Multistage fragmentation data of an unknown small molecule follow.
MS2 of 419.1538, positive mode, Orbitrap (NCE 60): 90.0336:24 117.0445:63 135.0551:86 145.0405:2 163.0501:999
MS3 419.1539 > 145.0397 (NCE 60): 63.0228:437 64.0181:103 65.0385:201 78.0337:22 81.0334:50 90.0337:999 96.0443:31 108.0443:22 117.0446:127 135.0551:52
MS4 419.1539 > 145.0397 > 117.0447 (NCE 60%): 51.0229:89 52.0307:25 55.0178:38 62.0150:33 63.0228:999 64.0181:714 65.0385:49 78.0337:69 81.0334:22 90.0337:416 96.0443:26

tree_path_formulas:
C23H23N4O2S+ -(C15H18N2OS)-> C8H5N2O+ -(CO)-> C7H5N2+
Which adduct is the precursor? [M+H]+
What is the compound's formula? C23H22N4O2S
Canonical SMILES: COc1ccccc1-c1csc(C2CCN(C(=O)c3cn4ccccc4n3)CC2)n1
